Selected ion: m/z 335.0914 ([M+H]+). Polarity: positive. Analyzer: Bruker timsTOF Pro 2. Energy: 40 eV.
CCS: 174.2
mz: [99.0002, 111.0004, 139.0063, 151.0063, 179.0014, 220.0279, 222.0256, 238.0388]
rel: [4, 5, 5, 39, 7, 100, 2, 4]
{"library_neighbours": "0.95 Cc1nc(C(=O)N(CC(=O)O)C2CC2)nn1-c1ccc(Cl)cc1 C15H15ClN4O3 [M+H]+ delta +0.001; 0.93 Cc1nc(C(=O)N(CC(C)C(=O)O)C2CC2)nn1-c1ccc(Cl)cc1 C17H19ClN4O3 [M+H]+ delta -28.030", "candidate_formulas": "C13H19F5S2 (-2.1 ppm), C15H15ClN4O3 (+2.6 ppm), C20H15ClN2O (-9.5 ppm); 98 CHNOPSFCl formulas within 10 ppm", "formula": "C15H15ClN4O3", "fragments": "220.0279 C10H7ClN3O+, 111.0004 C6H4Cl+", "smiles": "Cc1nc(C(=O)N(CC(=O)O)C2CC2)nn1-c1ccccc1Cl"}
